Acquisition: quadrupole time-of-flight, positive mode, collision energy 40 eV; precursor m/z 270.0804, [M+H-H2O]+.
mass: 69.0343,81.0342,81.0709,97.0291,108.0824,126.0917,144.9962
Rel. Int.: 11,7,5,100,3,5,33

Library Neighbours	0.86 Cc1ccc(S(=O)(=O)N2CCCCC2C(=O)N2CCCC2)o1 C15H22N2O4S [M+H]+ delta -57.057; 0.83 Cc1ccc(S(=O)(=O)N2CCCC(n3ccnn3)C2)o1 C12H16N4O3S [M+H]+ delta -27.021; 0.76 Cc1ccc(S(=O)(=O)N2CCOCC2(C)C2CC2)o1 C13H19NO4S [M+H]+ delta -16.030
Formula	C12H17NO5S
Smiles	Cc1ccc(S(=O)(=O)NC2CCC(CC(=O)O)C2)o1
